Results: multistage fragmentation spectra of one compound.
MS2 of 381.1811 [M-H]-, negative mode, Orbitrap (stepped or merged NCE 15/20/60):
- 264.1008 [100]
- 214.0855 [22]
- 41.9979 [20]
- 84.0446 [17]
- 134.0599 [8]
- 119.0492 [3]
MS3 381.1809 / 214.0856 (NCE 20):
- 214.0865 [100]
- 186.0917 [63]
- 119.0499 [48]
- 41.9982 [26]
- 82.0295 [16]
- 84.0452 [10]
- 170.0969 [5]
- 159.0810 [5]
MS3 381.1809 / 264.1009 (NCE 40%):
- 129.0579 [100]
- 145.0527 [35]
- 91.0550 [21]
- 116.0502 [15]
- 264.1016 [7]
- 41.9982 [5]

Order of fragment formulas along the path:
C22H25N2O4-, minus C9H13NO2 gives C13H12NO2-
Q: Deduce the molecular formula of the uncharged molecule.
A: C22H26N2O4
Q: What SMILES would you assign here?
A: COC(=O)CCCNC(=O)C(Cc1ccccc1)NC(=O)c1ccc(C)cc1
